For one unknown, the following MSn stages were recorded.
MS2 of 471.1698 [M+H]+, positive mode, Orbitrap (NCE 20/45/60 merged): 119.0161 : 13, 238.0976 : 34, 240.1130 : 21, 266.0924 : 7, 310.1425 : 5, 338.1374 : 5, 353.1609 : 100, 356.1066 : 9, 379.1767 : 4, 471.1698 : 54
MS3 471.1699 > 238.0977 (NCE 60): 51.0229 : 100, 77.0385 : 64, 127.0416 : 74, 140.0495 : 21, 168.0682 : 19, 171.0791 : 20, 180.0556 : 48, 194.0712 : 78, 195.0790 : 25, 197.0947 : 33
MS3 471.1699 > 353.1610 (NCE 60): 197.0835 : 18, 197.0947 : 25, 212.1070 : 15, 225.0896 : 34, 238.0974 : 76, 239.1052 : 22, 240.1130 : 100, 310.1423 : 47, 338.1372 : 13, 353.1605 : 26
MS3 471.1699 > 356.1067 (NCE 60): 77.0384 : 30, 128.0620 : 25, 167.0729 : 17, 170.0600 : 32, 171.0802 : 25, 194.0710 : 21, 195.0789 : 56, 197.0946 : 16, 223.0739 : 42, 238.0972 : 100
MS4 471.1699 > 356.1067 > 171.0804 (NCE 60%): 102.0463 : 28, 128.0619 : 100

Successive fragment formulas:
C23H27N4O5S+ -(C9H15NO4S)-> C14H12N3O+
C23H27N4O5S+ -(C4H6O2S)-> C19H21N4O3+
C23H27N4O5S+ -(C5H9NO2)-> C18H18N3O3S+
Q: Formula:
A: C23H26N4O5S
Q: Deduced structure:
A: COc1ccc(-c2cc(C(=O)N3CCOCC3)c3c(C)nn(C4CCS(=O)(=O)C4)c3n2)cc1
